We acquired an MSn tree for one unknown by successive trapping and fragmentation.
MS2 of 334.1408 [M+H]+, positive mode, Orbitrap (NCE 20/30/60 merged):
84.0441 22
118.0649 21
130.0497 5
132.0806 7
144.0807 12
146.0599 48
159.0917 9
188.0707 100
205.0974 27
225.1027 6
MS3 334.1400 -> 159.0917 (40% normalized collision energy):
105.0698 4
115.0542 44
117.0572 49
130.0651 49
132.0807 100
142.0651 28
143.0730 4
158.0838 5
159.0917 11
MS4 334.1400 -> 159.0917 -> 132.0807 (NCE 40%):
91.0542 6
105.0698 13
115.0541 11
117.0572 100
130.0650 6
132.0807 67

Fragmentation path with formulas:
C16H20N3O5+ -(C6H9NO5)-> C10H11N2+ -(CHN)-> C9H10N+
1. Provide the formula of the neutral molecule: C16H19N3O5
2. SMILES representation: NC(CCC(=O)NC(Cc1c[nH]c2ccccc12)C(=O)O)C(=O)O
3. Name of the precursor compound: Bestim
